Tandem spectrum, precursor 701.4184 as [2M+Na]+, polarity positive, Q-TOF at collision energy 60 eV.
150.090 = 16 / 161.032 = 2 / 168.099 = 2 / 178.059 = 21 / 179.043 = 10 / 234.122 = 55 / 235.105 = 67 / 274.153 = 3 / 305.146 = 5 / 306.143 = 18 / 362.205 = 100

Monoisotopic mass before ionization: 339.2158. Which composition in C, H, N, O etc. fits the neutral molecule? C17H29N3O4. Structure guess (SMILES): CC(C)(C)c1noc(CCCC(=O)NC(C)(C)C(C)(C)C(=O)O)n1.
